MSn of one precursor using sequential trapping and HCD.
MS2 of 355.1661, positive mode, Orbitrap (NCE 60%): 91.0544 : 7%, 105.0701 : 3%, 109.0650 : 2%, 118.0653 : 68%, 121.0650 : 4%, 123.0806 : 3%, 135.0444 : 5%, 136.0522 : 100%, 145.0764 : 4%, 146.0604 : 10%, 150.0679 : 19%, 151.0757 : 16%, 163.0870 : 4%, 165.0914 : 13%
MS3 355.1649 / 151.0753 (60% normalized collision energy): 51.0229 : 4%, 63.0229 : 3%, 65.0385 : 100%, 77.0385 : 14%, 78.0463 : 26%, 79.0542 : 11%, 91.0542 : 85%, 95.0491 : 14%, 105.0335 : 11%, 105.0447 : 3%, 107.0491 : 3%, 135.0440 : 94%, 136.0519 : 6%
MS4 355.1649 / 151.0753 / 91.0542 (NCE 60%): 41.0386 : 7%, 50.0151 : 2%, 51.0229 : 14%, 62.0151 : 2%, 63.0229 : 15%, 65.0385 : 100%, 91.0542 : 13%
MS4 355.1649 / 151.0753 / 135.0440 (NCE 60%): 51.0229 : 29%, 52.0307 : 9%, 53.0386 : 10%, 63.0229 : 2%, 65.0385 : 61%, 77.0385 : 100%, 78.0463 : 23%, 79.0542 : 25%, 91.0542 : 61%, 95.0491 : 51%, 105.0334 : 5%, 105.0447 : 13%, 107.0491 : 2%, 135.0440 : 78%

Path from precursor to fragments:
C20H23N2O4+, minus C11H12N2O2 gives C9H11O2+, minus C2H4O2 gives C7H7+
C20H23N2O4+, minus C11H12N2O2 gives C9H11O2+, minus CH4 gives C8H7O2+
{"adduct": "[M+H]+", "formula": "C20H22N2O4", "smiles": "c1ccc(OC)c(OC)c1CCC(=O)NC1Cc2ccccc2NC1=O"}
